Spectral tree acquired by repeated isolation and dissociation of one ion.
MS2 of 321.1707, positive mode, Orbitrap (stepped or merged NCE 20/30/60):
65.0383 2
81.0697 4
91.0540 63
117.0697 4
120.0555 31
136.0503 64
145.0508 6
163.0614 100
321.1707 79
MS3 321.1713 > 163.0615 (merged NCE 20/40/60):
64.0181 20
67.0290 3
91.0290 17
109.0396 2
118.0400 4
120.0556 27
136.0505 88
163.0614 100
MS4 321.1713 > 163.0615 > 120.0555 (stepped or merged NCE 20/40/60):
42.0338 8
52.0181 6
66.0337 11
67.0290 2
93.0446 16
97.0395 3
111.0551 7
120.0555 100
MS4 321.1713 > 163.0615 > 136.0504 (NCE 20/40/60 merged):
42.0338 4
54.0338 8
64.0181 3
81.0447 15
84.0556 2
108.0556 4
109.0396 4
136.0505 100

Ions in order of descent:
C19H21N4O+ -(C12H14)-> C7H7N4O+ -(CHNO)-> C6H6N3+
C19H21N4O+ -(C12H14)-> C7H7N4O+ -(CHN)-> C6H6N3O+
{"adduct": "[M+H]+", "formula": "C19H20N4O", "smiles": "O=C(NCC1(Cc2ccccc2)CCC1)c1nccn2ccnc12"}
